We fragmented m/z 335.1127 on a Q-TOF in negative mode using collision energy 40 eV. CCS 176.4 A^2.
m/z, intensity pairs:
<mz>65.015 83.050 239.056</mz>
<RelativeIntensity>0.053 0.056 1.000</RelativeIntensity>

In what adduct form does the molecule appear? [M-H]-. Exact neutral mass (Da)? 336.1198. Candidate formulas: C10H23ClF2N4O2S (+0.4 ppm), C16H15F3N4O (+0.5 ppm), C12H20F4O6 (+1.1 ppm), C15H19F3O5 (+4.5 ppm); 71 CHNOPSFCl formulas within 10 ppm. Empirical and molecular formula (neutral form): C16H15F3N4O. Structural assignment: OC12CCN(c3cc(C(F)(F)F)nc(-c4ccncc4)n3)CC1C2.
